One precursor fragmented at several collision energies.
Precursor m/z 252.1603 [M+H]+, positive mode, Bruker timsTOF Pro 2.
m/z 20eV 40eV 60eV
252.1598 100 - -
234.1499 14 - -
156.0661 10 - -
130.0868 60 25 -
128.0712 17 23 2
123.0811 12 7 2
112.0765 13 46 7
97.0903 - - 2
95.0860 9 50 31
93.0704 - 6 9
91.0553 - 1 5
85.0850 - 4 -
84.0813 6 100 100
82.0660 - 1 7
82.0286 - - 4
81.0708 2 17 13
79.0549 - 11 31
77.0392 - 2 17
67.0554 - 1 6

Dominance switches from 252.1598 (C14H22NO3+) to 84.0813 (C5H10N+) across the collision energy range.
Write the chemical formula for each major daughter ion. 234.1499 C14H20NO2+, 156.0661 C7H10NO3+, 130.0868 C6H12NO2+, 128.0712 C6H10NO2+, 123.0811 C8H11O+, 112.0765 C6H10NO+, 95.0860 C7H11+, 84.0813 C5H10N+. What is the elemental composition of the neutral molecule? C14H21NO3. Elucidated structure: O=C(O)C1CCCN(C(=O)CC2=CCCCC2)C1.
